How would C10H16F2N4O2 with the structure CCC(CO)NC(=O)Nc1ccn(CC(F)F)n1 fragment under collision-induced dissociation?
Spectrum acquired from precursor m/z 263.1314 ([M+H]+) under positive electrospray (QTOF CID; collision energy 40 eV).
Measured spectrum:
174.0479, Intensität 100 | 173.0631, Intensität 5 | 154.0418, Intensität 69 | 148.0684, Intensität 90 | 134.0352, Intensität 9 | 128.0624, Intensität 41 | 127.0301, Intensität 4 | 126.0463, Intensität 5 | 111.0356, Intensität 12 | 108.0560, Intensität 3 | 107.0238, Intensität 3 | 106.0401, Intensität 4 | 101.0504, Intensität 3 | 99.0354, Intensität 4 | 90.0916, Intensität 17 | 86.0405, Intensität 8 | 84.0247, Intensität 6 | 83.0476, Intensität 12 | 81.0453, Intensität 10 | 72.0809, Intensität 3
Collision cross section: 155.3
